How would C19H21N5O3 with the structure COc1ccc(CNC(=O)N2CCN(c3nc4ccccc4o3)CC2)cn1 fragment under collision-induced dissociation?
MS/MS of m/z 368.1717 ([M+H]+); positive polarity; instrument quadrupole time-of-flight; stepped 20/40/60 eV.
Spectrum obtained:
122.061	100
204.114	31
368.172	27
161.072	11
230.093	7
94.066	7
165.067	6
134.061	2
